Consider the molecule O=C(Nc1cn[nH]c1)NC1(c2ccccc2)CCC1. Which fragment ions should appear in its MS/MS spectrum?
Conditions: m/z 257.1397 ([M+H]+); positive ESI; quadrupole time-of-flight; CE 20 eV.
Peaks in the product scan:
strong (>30%): 127.062 [C4H7N4O+] 131.087 [C10H11+]
medium (5-30%): 91.055 [C7H7+] 103.055 [C8H7+] 110.036 [C4H4N3O+]
weak (<5%): 129.070 [C10H9+]
